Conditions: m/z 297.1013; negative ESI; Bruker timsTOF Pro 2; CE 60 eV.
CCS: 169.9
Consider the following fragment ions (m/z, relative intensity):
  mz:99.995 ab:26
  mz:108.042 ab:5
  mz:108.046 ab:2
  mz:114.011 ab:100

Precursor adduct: [M-H]-. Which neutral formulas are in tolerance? C11H22O7S (-0.2 ppm), C14H19ClN2O3 (+0.5 ppm), C12H21ClF2N2S (+1.3 ppm); 36 CHNOPSFCl formulas within 10 ppm. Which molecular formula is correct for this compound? C14H19ClN2O3. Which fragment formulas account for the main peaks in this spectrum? 114.011 C5H5ClN-, 99.995 C4H3ClN-. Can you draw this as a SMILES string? Cn1cc(Cl)cc1C(=O)N1CCCCC1CCC(=O)O. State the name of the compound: 3-[1-(4-chloro-1-methyl-1H-pyrrole-2-carbonyl)piperidin-2-yl]propanoic acid.
